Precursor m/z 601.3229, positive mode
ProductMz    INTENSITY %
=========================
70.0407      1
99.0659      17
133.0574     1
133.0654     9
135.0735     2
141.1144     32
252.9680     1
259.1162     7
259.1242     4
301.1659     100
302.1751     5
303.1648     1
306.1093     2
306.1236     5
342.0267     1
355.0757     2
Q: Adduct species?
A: [2M+H]+
Q: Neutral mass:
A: 300.1586
Q: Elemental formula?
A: C16H20N4O2
Q: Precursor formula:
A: C32H41N8O4+
Q: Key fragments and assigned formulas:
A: 301.1659 C16H21N4O2+, 141.1144 C6H13N4+, 133.0654 C9H9O+, 99.0659 C3H7N4+
Q: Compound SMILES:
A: c1(CNC(=O)C2CCOc3ccccc32)nncn1C(C)C
Q: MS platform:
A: Bruker timsTOF Pro 2
Q: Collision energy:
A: 20/40/60 eV combined
Q: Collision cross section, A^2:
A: 233.1
